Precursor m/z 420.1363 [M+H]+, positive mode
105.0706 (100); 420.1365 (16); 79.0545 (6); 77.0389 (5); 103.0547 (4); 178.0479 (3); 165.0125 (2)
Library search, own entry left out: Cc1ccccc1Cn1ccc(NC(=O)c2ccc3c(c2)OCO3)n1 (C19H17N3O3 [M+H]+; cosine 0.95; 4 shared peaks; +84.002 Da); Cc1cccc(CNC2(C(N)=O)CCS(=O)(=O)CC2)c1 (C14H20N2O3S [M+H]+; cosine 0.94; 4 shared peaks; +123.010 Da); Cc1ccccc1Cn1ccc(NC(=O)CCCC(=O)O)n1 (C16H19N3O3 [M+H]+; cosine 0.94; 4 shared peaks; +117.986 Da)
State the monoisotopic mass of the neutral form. 419.1279
Which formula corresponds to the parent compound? C21H20F3N3OS
Major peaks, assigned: 103.0547 C8H7+; 79.0545 C6H7+; 77.0389 C6H5+
Any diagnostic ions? 77.0389 = phenyl
Connectivity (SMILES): Cc1ccc(Cn2nc(C)c3cc(C(=O)N4CC=C(C(F)(F)F)CC4)sc32)cc1
Instrument: Bruker timsTOF Pro 2
Which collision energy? stepped 20/40/60 eV
Collision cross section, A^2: 205.4
